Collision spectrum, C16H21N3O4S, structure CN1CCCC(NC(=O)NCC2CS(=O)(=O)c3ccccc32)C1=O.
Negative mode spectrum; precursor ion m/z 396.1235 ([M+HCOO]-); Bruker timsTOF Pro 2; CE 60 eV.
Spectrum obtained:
m/z=179.0159, int=100 / m/z=133.0110, int=13 / m/z=132.0837, int=19 / m/z=119.0525, int=7 / m/z=119.0491, int=3
m/z=115.0546, int=35 / m/z=103.0536, int=41 / m/z=82.0442, int=5 / m/z=63.9619, int=7
CCS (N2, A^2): 202.7
